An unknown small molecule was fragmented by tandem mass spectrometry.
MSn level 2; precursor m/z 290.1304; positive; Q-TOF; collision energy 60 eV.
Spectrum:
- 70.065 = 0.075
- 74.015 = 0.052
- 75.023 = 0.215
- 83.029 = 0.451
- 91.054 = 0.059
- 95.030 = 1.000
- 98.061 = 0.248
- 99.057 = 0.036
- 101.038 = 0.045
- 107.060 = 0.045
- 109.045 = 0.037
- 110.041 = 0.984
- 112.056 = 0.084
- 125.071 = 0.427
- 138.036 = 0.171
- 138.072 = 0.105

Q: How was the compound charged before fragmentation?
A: [M+H]+
Q: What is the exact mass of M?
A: 289.1227
Q: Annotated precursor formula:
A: C15H17FN3O2+
Q: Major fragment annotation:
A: 138.072 C8H9FN+; 138.036 C7H5FNO+; 125.071 C6H9N2O+; 112.056 C6H7FN+; 110.041 C6H5FN+; 107.060 C6H7N2+; 95.030 C6H4F+; 75.023 C6H3+
Q: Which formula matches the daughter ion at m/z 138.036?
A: C7H5FNO+
Q: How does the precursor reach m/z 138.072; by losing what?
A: C7H8N2O2
Q: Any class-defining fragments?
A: 109.045 = fluorobenzyl
Q: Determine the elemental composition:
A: C15H16FN3O2
Q: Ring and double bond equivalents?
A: 9
Q: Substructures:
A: amide; benzene ring; pyrimidine; aryl fluoride
Q: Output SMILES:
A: Cc1ncn(CCC(=O)Nc2cccc(F)c2)c(=O)c1C
